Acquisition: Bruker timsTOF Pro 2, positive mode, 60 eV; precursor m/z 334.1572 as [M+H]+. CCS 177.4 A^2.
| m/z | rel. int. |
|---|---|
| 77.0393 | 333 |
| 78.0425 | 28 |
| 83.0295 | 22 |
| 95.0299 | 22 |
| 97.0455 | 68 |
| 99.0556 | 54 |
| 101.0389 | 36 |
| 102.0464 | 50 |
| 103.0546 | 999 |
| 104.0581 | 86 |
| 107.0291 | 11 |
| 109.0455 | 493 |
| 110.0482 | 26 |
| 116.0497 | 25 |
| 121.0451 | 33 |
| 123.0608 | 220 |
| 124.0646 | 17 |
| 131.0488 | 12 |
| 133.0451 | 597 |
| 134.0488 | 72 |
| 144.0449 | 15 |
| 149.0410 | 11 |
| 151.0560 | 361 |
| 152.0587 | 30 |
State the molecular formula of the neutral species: C17H20FN3O3. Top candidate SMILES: CCc1ccc(F)cc1C(=O)NC1COCC1Oc1cnn(C)c1.
